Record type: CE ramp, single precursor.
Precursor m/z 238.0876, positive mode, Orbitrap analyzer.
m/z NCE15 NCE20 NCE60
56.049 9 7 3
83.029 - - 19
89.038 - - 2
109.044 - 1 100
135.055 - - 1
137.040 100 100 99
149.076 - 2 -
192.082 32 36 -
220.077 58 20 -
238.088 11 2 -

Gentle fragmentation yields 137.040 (C8H6FO+) as the main ion, while stronger fragmentation makes 109.044 (C7H6F+) the main ion.
What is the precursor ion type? [M+H]+
Major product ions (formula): 220.077 C12H11FNO2+, 192.082 C11H11FNO+, 137.040 C8H6FO+, 109.044 C7H6F+
What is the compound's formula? C12H12FNO3
Which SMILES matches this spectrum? Cc1ccc(F)c(C(=O)NC2(C(=O)O)CC2)c1
